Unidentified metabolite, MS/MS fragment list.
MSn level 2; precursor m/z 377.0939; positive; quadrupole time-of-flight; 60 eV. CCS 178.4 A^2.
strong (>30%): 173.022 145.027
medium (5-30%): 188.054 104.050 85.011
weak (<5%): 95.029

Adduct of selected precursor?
[M+H]+
So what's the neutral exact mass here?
376.0857
Calculated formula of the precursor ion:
C19H16F3N2OS+
For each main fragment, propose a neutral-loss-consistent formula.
173.022 C8H4F3O+; 145.027 C7H4F3+; 104.050 C7H6N+
What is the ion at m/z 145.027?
C7H4F3+
What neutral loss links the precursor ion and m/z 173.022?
C11H12N2S
Composition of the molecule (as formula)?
C19H15F3N2OS
Rings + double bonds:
12
Which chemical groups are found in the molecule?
amide; benzene ring; thiazole; trifluoromethyl
Give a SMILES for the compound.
c1sc(-c2ccccc2)nc1CCNC(=O)c1ccccc1C(F)(F)F
Compound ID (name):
N-[2-(2-phenyl-1,3-thiazol-4-yl)ethyl]-2-(trifluoromethyl)benzamide
